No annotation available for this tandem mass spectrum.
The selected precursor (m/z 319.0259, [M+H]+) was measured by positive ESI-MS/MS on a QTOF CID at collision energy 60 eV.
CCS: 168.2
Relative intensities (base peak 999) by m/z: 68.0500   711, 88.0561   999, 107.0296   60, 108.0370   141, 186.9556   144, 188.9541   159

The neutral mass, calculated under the [M+H]+ assumption, is 319.0259 - 1.0073 = 318.0186 Da.
Allowing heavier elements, C12H13BrF2N2O fits at +2.2 ppm (RDBE 6).
What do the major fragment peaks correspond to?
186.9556 C7H5BrF+, loss of C5H9FN2O
108.0370 C7H5F+, loss of C5H9BrFN2O
107.0296 C7H4F+, loss of C5H10BrFN2O
88.0561 C4H7FN+, loss of C8H7BrFNO
68.0500 C4H6N+, loss of C8H8BrF2NO
Taken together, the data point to O=C(NCc1cc(Br)ccc1F)C1CC(F)CN1 (C12H13BrF2N2O).
Configuration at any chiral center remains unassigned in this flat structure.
